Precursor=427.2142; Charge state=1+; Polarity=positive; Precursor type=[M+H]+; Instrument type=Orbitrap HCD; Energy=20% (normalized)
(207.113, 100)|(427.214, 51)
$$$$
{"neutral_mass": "426.2067", "candidate_formulas": "C16H32F5N2O3P (-0.3 ppm), C23H27FN4O3 (+0.5 ppm), C24H31N2O3P (-0.7 ppm), C15H28F6N4O3 (+0.9 ppm); 57 CHNOPSFCl formulas within 5 ppm", "formula": "C23H27FN4O3", "precursor_ion": "C23H28FN4O3+", "fragments": "207.113 C11H15N2O2+", "class": "Pyridopyrimidines", "name": "Paliperidone", "smiles": "c1(=O)c(CCN2CCC(c3noc4cc(F)ccc34)CC2)c(C)nc2n1CCCC2O"}
